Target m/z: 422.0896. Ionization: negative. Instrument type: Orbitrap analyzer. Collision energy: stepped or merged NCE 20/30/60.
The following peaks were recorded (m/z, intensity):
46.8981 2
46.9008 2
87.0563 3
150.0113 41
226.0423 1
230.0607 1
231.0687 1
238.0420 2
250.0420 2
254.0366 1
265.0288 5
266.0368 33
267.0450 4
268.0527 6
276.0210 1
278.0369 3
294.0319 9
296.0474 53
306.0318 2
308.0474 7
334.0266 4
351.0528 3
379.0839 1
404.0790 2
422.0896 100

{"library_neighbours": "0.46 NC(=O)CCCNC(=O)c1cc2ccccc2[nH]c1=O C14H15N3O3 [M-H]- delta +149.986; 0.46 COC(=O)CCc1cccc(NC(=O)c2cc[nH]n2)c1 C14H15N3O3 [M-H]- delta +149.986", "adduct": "[M-H]-", "neutral_mass": "423.0986", "formula": "C22H18ClN3O4", "smiles": "CN1CC(=O)N2C(Cc3cc4c(cc3C2c2c[nH]c3ccc(Cl)cc23)OCO4)C1=O"}
